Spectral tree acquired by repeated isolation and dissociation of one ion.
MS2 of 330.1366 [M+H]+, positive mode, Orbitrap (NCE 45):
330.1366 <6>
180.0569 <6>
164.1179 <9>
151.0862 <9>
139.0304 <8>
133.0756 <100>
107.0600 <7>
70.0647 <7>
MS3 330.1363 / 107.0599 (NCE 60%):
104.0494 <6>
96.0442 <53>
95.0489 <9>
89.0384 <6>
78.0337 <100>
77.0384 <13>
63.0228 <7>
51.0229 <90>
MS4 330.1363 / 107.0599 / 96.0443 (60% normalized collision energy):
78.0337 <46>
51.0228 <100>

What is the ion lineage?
C18H21ClN3O+, minus C12H14ClNO gives C6H7N2+
Formula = C18H20ClN3O
Smiles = CN(C(=O)CCc1cccc(Cl)c1)C1CN(c2ccccn2)C1
